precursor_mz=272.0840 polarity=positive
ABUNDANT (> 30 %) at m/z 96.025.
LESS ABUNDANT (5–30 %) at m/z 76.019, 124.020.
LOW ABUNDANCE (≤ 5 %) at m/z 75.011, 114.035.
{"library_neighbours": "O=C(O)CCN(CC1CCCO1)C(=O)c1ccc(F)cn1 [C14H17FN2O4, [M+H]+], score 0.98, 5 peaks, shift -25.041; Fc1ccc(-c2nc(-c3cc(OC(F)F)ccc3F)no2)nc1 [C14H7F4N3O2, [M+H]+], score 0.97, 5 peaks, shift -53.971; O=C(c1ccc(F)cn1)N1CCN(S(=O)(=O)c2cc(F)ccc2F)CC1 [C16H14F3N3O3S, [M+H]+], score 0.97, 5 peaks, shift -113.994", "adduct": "[M+H]+", "formula": "C14H10FN3O2", "smiles": "COc1ccc(-c2noc(-c3ccc(F)cn3)n2)cc1", "instrument": "Bruker timsTOF Pro 2", "collision_energy": "40 eV", "ccs": "159.1"}
